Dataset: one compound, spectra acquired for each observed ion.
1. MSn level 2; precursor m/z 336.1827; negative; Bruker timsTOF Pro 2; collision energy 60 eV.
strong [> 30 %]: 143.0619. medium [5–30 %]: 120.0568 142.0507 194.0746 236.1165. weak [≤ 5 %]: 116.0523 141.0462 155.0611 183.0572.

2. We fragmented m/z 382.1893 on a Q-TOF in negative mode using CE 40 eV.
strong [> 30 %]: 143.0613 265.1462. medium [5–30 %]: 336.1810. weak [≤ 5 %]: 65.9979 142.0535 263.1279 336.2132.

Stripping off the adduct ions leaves 337.1900 from 336.1827 as [M-H]-; 337.1911 from 382.1893 as [M+HCOO]-.
Q: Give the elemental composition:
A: C19H23N5O
Q: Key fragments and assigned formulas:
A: from the [M-H]- precursor, 194.0746 C12H8N3-; 183.0572 C11H7N2O-; 143.0619 C9H7N2-; 141.0462 C9H5N2-; 120.0568 C6H6N3-
Q: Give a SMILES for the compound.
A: CCNC(=O)c1cc(NCc2cn(C)nc2CC)nc2ccccc12
